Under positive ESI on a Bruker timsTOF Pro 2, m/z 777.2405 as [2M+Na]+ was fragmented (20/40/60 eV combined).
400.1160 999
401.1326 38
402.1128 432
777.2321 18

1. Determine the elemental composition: C17H20ClN5O3
